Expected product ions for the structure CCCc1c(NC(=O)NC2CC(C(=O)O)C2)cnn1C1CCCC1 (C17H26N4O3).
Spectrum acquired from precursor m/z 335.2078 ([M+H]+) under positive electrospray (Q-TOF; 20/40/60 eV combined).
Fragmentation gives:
strong (>30%): 335.2087 [C17H27N4O3+] 267.1460 [C12H19N4O3+] 152.0826 [C7H10N3O+]
medium (5-30%): 220.1452 [C12H18N3O+] 126.1034 [C6H12N3+] 110.0355 109.0767 [C6H9N2+]
weak (<5%): 116.0713 [C5H10NO2+] 98.0608 [C5H8NO+] 92.0500 [C6H6N+] 82.0662 [C5H8N+]
Collision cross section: 188.1
